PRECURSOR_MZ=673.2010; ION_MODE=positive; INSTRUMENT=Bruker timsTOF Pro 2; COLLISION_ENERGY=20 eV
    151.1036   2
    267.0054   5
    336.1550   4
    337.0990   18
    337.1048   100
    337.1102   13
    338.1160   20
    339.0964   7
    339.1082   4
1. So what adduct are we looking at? [2M+H]+
2. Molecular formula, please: C16H20N2O2S2
3. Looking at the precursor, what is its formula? C32H41N4O4S4+
4. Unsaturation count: 8
5. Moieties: sulfone, benzene ring, thiazole
6. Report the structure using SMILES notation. O=S(=O)(Cc1csc(NC2CCCCC2)n1)c1ccccc1
